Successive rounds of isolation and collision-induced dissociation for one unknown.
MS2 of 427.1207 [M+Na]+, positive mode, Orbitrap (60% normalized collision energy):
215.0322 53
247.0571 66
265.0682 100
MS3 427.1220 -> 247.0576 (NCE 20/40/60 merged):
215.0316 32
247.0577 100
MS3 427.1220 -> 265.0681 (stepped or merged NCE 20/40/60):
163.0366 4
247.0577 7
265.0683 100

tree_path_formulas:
C17H24NaO11+ -(C6H12O6)-> C11H12NaO5+
C17H24NaO11+ -(C6H10O5)-> C11H14NaO6+
1. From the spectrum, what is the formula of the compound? C17H24O11
2. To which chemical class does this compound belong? Prenol lipids / Terpene glycosides
3. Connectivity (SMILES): COC(=O)C1=COC(OC2OC(CO)C(O)C(O)C2O)C2C(C)CC(=O)C12O
4. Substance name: Hastatoside
5. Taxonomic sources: Verbena officinalis, Penstemon secundiflorus, Verbena hastata, among others
